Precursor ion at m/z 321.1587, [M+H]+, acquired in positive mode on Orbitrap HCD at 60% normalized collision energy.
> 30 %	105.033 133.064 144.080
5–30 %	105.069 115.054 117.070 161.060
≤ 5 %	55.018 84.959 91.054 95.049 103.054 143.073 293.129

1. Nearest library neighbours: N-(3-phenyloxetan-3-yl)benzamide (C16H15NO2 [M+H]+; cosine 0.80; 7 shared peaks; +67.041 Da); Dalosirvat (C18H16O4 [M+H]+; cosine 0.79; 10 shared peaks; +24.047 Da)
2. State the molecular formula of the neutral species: C20H20N2O2
3. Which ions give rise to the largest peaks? 161.060 C10H9O2+, 144.080 C10H10N+, 133.064 C9H9O+, 115.054 C9H7+, 105.033 C7H5O+
4. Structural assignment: O=C(CCC(=O)c1ccccc1)NCCc1c[nH]c2ccccc12
